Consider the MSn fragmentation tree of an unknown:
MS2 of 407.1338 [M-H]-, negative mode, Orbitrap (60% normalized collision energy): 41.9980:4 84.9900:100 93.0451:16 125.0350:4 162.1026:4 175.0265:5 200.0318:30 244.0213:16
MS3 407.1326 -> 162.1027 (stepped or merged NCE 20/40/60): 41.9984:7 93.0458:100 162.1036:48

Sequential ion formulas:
C19H18F3N4O3- -(C10H6F3NO3)-> C9H12N3-
Question: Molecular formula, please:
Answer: C19H19F3N4O3
Question: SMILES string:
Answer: O=C(NCC(=O)N1CCN(c2ccccn2)CC1)c1ccc(OC(F)(F)F)cc1
Question: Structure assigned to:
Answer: N-{2-OXO-2-[4-(PYRIDIN-2-YL)PIPERAZIN-1-YL]ETHYL}-4-(TRIFLUOROMETHOXY)BENZAMIDE
